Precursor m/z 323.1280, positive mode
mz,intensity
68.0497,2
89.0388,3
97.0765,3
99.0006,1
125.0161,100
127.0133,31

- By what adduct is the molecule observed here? [M+H]+
- Anyone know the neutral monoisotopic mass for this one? 322.1197
- Deduce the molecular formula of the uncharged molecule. C15H19ClN4O2
- Which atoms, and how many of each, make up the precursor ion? C15H20ClN4O2+
- Give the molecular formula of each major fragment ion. 125.0161 C7H6Cl+, 89.0388 C7H5+
- The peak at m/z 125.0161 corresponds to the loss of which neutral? C8H14N4O2
- Top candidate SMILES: Cn1cc(CN(CCCC(=O)O)Cc2ccc(Cl)cc2)nn1
- Which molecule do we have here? 4-{[(4-chlorophenyl)methyl][(1-methyl-1H-1,2,3-triazol-4-yl)methyl]amino}butanoic acid
- MS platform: Bruker timsTOF Pro 2
- Which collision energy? 40 eV
- CCS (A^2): 173.2
